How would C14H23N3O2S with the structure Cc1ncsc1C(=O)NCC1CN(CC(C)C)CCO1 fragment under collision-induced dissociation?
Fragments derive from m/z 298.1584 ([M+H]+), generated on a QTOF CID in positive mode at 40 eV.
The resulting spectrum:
{"peakList": [[70.995, 2], [98.006, 10], [100.076, 8], [126.001, 100], [156.139, 11]]}
Collision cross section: 174.6
